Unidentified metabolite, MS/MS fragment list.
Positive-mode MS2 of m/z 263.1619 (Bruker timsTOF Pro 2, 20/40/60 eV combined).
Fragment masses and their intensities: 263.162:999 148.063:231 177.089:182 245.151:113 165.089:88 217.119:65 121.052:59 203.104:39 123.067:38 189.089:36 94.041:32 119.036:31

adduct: [M+H]+
formula: C12H18N6O
smiles: CC1CCN(c2nc(N)nc3c2cnn3C)C1CO
